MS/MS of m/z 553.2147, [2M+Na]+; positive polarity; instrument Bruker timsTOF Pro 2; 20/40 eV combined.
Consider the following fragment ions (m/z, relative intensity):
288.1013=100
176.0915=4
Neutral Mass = 265.1114
Formula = C14H16FNO3
